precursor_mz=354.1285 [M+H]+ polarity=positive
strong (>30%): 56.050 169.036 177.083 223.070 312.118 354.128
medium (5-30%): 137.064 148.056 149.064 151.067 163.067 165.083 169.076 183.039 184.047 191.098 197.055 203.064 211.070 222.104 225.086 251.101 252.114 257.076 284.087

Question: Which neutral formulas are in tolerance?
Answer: C8H22ClF2N7O2S (0.0 ppm), C16H20FN3O3S (+0.8 ppm), C13H25Cl2N5S (+1.3 ppm), C15H25ClFNO3S (-4.4 ppm), C12H19F3N5O2P (-4.6 ppm); 40 CHNOPSFCl formulas within 5 ppm
Question: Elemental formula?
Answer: C16H20FN3O3S
Question: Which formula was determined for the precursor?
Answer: C16H21FN3O3S+
Question: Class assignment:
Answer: Thiazinanes / Thiomorpholines
Question: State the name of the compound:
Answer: Sutezolid
Question: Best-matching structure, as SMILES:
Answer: N1(c2ccc(N3CC(CNC(C)=O)OC3=O)cc2F)CCSCC1
Question: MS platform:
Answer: Orbitrap ID-X
Question: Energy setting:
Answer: NCE 20/30/60 merged
